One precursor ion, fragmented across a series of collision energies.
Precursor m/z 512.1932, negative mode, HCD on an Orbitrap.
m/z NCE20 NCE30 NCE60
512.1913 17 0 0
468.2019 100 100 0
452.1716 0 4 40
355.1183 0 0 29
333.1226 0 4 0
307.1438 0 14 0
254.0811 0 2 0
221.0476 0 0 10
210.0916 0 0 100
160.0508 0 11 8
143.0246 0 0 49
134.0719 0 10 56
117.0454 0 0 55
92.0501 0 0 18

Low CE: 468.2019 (C27H26N5O3-) most intense. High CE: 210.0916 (C14H12NO-) most intense.
Adduct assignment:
[M-H]-
Assign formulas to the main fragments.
468.2019 C27H26N5O3-; 452.1716 C26H22N5O3-; 355.1183 C21H15N4O2-; 307.1438 C19H19N2O2-; 210.0916 C14H12NO-; 160.0508 C8H6N3O-; 143.0246 C8H3N2O-; 134.0719 C7H8N3-
Deduce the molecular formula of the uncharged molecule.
C28H27N5O5
Candidate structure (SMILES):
C=Cc1cc(C(=O)Nc2ccc(C(=N)N)cc2)c(-c2ccc(C(=O)NCC3CC3)nc2C(=O)O)cc1OC
What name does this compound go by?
Avoralstat
